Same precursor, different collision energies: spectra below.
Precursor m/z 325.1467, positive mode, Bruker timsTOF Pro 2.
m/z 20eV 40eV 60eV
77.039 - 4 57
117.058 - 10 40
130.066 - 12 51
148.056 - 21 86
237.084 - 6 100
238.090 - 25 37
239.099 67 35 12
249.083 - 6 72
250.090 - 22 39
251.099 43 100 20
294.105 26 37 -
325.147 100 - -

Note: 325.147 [C18H18FN4O+] is the top peak at low CE, replaced by 237.084 [C15H10FN2+] once the energy is high.
1. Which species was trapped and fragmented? [M+H]+
2. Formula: C18H17FN4O
3. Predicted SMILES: CNC(=O)NCc1cn(-c2ccccc2)nc1-c1ccc(F)cc1
